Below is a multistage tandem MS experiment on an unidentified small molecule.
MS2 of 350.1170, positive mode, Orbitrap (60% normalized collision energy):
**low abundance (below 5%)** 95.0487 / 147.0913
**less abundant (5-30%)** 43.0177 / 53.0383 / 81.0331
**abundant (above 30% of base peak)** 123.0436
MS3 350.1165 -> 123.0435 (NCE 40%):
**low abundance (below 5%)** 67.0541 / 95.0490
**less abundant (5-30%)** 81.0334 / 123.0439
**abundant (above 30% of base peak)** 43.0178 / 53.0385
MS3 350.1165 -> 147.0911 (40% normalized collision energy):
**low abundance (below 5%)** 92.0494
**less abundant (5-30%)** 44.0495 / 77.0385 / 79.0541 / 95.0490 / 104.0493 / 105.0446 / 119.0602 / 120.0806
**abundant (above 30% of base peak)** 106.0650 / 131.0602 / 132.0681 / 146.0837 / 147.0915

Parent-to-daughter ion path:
C16H20N3O4S+ -(C9H13N3O2S)-> C7H7O2+
C16H20N3O4S+ -(C7H9NO4S)-> C9H11N2+
adduct	[M+H]+
formula	C16H19N3O4S
smiles	Cc1cc(C(=O)NCCN2c3ccccc3N(C)S2(=O)=O)c(C)o1
